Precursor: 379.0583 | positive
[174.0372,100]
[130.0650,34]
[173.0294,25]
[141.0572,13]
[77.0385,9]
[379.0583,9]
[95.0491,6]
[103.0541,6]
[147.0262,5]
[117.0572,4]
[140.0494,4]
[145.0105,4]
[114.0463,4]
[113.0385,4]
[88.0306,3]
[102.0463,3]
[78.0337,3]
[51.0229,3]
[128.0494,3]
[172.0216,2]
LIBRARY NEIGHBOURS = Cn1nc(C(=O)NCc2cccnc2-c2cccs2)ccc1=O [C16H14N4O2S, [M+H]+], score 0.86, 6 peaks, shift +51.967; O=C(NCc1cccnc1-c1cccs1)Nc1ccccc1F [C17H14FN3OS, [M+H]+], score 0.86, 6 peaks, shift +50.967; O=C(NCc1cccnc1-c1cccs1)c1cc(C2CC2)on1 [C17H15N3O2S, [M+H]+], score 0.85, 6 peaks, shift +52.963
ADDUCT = [M+H]+
FORMULA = C17H15FN2O3S2
DIAGNOSTIC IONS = 77.0385 = phenyl
SMILES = COc1ccc(F)cc1S(=O)(=O)NCc1cccnc1-c1ccsc1
INSTRUMENT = Orbitrap ID-X, MSn scans merged into one pseudo-MS2
COLLISION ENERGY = NCE 20/30/40/60 merged
